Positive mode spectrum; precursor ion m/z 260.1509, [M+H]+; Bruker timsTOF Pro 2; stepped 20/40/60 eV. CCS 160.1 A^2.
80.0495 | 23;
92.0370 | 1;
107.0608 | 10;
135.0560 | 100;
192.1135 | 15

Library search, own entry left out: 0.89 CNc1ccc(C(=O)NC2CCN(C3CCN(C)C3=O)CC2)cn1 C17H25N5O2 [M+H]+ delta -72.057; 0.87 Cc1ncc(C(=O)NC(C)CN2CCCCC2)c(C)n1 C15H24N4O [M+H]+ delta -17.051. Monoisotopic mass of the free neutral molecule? 259.1433. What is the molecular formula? C13H17N5O. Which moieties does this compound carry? amide; pyridine; pyrazole. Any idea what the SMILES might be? CNc1ccc(C(=O)NC(C)Cn2cccn2)cn1.
